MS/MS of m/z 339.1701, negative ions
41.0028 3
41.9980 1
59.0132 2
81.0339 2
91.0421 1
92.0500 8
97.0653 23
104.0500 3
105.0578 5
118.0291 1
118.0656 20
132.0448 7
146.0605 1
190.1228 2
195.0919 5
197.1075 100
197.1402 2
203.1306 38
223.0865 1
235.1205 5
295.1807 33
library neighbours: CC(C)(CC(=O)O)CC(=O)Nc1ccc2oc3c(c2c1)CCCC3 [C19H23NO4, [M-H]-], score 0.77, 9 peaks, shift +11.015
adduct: [M-H]-
formula: C20H24N2O3
fragments: 295.1807 C19H23N2O-; 203.1306 C13H17NO-; 197.1075 C13H13N2-; 132.0448 C8H6NO-; 118.0656 C8H8N-; 105.0578 C7H7N-; 97.0653 C6H9O-; 92.0500 C6H6N-
smiles: CC(C)(CC(=O)O)CC(=O)Nc1cccc(CCc2ccncc2)c1
instrument: Orbitrap ID-X
collision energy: 60% (normalized)
